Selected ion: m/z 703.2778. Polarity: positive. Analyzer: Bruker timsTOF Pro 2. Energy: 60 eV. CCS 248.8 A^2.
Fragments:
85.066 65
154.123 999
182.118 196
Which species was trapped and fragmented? [2M+H]+. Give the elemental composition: C17H22ClN3O3. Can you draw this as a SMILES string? C1CCC(C(=O)Nc2ccc(C(N)=O)c(Cl)c2)N1C(=O)C(C)(C)C.
